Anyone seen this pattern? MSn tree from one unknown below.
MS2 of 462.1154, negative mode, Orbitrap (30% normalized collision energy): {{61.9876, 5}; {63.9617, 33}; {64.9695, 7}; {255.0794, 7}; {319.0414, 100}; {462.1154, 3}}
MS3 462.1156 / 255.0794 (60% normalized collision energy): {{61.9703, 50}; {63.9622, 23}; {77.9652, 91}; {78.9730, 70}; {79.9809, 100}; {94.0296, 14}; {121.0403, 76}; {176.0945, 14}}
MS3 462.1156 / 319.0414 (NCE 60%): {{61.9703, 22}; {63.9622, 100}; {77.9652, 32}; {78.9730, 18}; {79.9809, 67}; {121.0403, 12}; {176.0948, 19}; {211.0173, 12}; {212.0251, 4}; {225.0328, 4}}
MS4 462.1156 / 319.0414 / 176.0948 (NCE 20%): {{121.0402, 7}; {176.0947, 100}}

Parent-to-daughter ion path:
C21H24N3O5S2-, minus C10H9NO2S gives C11H15N2O3S-
C21H24N3O5S2-, minus C10H9N gives C11H15N2O5S2-
Question: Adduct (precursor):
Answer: [M-H]-
Question: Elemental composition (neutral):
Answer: C21H25N3O5S2
Question: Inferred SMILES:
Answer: COc1ccc(N2CCCCS2(=O)=O)cc1S(=O)(=O)NCCc1c[nH]c2ccccc12
